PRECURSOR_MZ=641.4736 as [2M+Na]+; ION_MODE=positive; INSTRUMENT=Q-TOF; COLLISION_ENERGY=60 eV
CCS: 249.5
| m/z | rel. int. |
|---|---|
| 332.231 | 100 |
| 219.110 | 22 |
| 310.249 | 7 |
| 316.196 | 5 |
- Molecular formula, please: C17H31N3O2
- Peak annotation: 332.231 C17H31N3NaO2+; 219.110 C10H16N2NaO2+
- Compound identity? N-[1-(2-methylpropanoyl)piperidin-4-yl]azocane-1-carboxamide
- Tentative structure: C1(NC(=O)N2CCCCCCC2)CCN(C(=O)C(C)C)CC1
